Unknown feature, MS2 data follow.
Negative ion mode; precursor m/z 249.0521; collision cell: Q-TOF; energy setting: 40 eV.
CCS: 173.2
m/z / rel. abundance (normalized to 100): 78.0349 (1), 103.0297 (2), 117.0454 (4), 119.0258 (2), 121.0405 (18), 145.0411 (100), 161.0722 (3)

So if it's [M-H]-, the molecule itself is 249.0521 + 1.0073 = 250.0594 Da.
Accurate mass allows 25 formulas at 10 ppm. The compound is C11H10N2O5 (+1.6 ppm, 8 rings plus double bonds).
Annotated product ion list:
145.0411 C8H5N2O-, loss of C3H4O4
121.0405 C6H5N2O-, loss of C5H4O4
117.0454 C7H5N2-, loss of C4H4O5
Likely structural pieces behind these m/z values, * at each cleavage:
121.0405 *NC(=O)c1ccc(*)cn1
The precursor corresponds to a C11H10N2O5 species with structure O=C1CC(NC(=O)c2ccc(C(=O)O)cn2)CO1.
